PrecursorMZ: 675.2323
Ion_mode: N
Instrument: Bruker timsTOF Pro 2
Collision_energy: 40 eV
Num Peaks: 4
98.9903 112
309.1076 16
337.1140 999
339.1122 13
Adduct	[2M-H]-
Formula	C18H18N4OS
Fragments	337.1140 C18H17N4OS-
Smiles	CCc1cccc(NC(=O)c2ccc(CSc3nnc[nH]3)cc2)c1
